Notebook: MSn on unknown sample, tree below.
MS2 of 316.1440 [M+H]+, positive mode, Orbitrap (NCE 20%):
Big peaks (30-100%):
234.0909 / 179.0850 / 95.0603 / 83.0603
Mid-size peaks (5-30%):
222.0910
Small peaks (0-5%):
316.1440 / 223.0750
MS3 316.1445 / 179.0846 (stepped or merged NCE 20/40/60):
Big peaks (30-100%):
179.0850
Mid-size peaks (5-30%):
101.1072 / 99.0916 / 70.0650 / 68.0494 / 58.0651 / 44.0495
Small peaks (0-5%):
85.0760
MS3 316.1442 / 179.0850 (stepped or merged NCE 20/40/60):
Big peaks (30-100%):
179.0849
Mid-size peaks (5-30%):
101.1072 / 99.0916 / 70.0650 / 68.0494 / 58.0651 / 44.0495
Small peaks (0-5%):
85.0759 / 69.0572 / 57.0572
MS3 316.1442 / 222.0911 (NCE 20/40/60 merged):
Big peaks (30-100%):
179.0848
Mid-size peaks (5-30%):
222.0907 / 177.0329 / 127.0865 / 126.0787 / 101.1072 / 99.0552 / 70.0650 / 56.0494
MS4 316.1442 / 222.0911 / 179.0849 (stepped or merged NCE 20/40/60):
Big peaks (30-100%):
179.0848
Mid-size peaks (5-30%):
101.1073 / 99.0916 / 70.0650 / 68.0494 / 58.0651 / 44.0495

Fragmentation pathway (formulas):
C12H22N5O3S+, minus C6H7N3O gives C6H15N2O2S+
C12H22N5O3S+, minus C6H7N3O gives C6H15N2O2S+
C12H22N5O3S+, minus C5H6N2 gives C7H16N3O3S+, minus CHNO gives C6H15N2O2S+
Formula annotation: C12H21N5O3S
Annotation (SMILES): Cc1[nH]ncc1CNC(=O)N1CCCN(S(C)(=O)=O)CC1
